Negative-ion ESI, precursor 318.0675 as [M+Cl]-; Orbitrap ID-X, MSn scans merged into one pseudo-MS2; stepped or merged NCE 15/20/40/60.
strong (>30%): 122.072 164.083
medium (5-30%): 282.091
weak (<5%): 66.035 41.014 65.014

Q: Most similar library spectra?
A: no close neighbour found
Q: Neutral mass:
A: 283.0991
Q: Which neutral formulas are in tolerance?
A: C7H18ClN7OS (-0.4 ppm), C9H15F2N3O5 (+0.4 ppm), C13H18NO4P (+2.7 ppm), C12H20ClF2NS (+2.8 ppm), C12H17N3O3S (-3.4 ppm); 13 CHNOPSFCl formulas within 5 ppm
Q: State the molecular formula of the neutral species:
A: C12H17N3O3S
Q: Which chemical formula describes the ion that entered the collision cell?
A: C12H17ClN3O3S-
Q: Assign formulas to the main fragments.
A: 282.091 C12H16N3O3S-, 164.083 C8H10N3O-, 122.072 C6H8N3-
Q: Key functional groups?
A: amide, sulfone, pyrazole
Q: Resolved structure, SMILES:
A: CC(=O)Nc1cc(C2CC2)nn1C1CCS(=O)(=O)C1
